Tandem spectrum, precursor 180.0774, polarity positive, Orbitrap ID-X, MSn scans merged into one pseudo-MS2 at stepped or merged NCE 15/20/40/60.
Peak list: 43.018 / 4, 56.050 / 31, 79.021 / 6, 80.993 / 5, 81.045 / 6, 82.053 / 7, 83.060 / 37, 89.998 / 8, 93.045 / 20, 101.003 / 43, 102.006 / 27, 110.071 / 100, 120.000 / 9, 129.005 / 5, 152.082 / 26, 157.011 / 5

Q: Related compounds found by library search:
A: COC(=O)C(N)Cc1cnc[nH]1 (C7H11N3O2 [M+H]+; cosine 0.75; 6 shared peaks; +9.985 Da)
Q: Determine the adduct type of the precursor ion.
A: [M+H-H2O]+
Q: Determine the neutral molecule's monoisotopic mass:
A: 197.0800
Q: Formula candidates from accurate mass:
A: C5H12FN3O4 (-2.5 ppm), C8H11N3O3 (+3.3 ppm), C6H13F2N3S (+4.4 ppm)
Q: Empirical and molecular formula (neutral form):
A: C8H11N3O3
Q: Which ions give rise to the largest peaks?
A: 82.053 C4H6N2+, 81.045 C4H5N2+, 56.050 C3H6N+
Q: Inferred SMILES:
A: CC(=O)NC(Cc1cnc[nH]1)C(=O)O
Q: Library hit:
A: N-Acetyl-L-histidine
